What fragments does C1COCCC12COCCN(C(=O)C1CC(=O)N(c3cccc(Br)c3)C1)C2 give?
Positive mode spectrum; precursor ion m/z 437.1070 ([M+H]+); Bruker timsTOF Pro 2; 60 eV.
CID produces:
Intense (>30%): [183.9762]
Moderate (5-30%): [104.0503,105.0583]
Faint (<5%): [99.0452,126.0561,130.0663,154.9500,159.0685,172.1344]
CCS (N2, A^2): 196.8
